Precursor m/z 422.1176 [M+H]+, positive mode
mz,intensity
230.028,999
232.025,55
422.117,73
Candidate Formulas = C22H25ClFNS2 (+0.5 ppm), C22H19N3O4S (+1.7 ppm), C14H23F3NO8P (-2.4 ppm), C12H17F2N9O4S (+2.6 ppm); 207 CHNOPSFCl formulas within 10 ppm
Formula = C22H19N3O4S
Groups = amide; benzene ring; thiophene
Smiles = c1cc(NC(=O)c2cccs2)cc(C(=O)N2CC(C(=O)NC)Oc3ccccc32)c1
Instrument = Bruker timsTOF Pro 2
Collision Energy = 20 eV
Ccs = 196.0
